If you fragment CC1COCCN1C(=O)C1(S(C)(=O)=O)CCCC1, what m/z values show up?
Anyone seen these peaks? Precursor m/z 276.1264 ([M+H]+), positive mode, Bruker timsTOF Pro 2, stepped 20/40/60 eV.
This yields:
mz,intensity,formula
70.0300,2,C3H4NO+
72.0454,3,C3H6NO+
85.0656,95,C5H9O+
95.0501,58,C6H7O+
100.0766,8,C5H10NO+
102.0918,12,C5H12NO+
111.0688,29,C6H9NO+
128.0715,10,C6H10NO2+
138.0922,19,C8H12NO+
139.1001,69,C8H13NO+
147.0482,38,C6H11O2S+
156.1022,9,C8H14NO2+
168.1387,11,C10H18NO+
175.0435,7,C7H11O3S+
196.1341,100,C11H18NO2+
218.0850,76,C9H16NO3S+
276.1265,70,C12H22NO4S+
